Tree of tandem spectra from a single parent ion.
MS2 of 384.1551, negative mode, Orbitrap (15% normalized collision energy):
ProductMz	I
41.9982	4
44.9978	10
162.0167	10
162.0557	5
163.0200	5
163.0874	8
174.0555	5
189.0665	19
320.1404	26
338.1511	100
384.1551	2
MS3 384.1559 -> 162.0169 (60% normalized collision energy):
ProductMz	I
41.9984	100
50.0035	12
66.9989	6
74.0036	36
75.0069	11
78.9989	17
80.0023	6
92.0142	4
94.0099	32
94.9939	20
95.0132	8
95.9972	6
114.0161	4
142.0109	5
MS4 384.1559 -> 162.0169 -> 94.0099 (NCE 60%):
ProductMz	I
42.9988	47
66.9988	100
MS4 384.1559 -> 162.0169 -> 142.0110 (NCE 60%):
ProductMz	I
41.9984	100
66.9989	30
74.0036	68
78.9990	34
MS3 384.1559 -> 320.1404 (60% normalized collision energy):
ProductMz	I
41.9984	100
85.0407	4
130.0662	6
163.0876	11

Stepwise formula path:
C20H22N3O5- -(CH4O3)-> C19H18N3O2-
1. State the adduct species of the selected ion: [M+HCOO]-
2. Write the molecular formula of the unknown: C19H21N3O3
3. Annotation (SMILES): c1cccc(C(=O)NCCNC(=O)NC2c3ccccc3CC2O)c1
